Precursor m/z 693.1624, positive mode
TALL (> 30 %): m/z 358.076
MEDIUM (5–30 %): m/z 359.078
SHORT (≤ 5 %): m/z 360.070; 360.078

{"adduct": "[2M+Na]+", "neutral_mass": "335.0859", "formula": "C16H18ClN3OS", "precursor_ion": "C32H36Cl2N6NaO2S2+", "instrument": "Bruker timsTOF Pro 2", "collision_energy": "20 eV", "ccs": "244.5"}
